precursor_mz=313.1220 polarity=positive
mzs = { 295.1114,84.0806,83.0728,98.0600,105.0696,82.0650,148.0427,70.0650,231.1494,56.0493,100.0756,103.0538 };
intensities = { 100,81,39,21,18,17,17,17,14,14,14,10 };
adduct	[M+H]+
formula	C14H20N2O4S
fragments	295.1114 C14H19N2O3S+; 84.0806 C5H10N+; 83.0728 C5H9N+
rdbe	6
groups	carboxylic acid, sulfonamide, benzene ring, piperidine
smiles	OC(=O)c1cccc(CCNS(=O)(=O)N2CCCCC2)c1
instrument	Orbitrap ID-X
collision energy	merged NCE 20/30/60
